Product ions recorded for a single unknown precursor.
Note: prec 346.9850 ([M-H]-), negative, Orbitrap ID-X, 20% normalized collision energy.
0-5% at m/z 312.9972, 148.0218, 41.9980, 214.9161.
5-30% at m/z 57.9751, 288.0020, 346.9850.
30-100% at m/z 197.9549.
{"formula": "C15H13BrN2OS", "groups": "amide; benzene ring; aryl bromide", "smiles": "O=C(NC(=S)NCc1ccccc1)c1ccc(Br)cc1"}
